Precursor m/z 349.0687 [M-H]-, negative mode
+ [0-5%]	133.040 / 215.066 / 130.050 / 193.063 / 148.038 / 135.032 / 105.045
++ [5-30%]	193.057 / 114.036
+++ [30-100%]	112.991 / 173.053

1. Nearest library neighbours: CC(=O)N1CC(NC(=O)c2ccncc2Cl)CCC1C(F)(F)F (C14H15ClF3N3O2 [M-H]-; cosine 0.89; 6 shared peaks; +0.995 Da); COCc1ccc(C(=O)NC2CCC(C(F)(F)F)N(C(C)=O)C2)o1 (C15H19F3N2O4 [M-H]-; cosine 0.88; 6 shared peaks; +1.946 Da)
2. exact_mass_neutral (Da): 350.0757
3. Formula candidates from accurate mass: C13H14ClF3N4O2 (+0.7 ppm), C12H22F3O2PS2 (+2.5 ppm), C11H13F3N6O2S (-3.7 ppm); 124 CHNOPSFCl formulas within 10 ppm
4. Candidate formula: C13H14ClF3N4O2
5. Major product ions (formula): 173.053 C7H7F2N2O-, 133.040 C7H5N2O-, 114.036 C5H5FNO-, 112.991 C4H2ClN2-
6. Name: N-[1-acetyl-6-(trifluoromethyl)piperidin-3-yl]-5-chloropyrimidine-4-carboxamide
7. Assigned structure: CC(=O)N1CC(NC(=O)c2ncncc2Cl)CCC1C(F)(F)F
8. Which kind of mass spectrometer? Bruker timsTOF Pro 2
9. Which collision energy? 40 eV
10. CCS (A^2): 172.8
